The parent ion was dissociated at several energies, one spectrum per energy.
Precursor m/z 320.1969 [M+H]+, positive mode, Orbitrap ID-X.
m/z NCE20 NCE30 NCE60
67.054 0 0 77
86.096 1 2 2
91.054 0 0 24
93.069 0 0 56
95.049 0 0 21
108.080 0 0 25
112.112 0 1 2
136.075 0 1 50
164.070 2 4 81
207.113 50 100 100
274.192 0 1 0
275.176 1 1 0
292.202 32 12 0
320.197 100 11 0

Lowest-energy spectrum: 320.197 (C17H26N3O3+) on top. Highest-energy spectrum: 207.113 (C11H15N2O2+) on top.
FORMULA: C17H25N3O3
SMILES: CC(C)CC1C(=O)NCCN1C(=O)c1cc(C(C)C)[nH]c(=O)c1
NAME: 4-[2-hydroxy-6-(propan-2-yl)pyridine-4-carbonyl]-3-(2-methylpropyl)piperazin-2-one
